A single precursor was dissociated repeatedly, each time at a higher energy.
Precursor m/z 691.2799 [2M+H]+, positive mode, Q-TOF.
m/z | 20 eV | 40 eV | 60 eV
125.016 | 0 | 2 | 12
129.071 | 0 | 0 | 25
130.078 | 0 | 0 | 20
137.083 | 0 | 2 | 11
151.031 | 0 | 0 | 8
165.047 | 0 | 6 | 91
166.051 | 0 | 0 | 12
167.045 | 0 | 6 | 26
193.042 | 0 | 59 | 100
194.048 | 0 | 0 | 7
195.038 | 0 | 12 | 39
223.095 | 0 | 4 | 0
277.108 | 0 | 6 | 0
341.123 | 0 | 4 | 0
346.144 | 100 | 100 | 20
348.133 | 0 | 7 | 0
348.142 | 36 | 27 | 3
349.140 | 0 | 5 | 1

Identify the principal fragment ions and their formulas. 193.042 C11H10ClO+; 165.047 C10H10Cl+; 130.078 C10H10+; 129.071 C10H9+; 125.016 C7H6Cl+
From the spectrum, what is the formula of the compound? C17H20ClN5O
Predicted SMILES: NC1CN(C(=O)C2(Cc3ccccc3Cl)CC2)CC1n1ccnn1
